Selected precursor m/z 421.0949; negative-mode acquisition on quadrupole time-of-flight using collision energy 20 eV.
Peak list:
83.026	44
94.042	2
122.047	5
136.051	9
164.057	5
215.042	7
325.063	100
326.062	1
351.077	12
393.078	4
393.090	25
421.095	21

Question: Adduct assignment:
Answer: [M-H]-
Question: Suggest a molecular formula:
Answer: C18H20Cl2N6O2
Question: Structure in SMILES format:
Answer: CCC(CC)(NC(=O)c1cn(Cc2noc(C)n2)nn1)c1ccc(Cl)c(Cl)c1
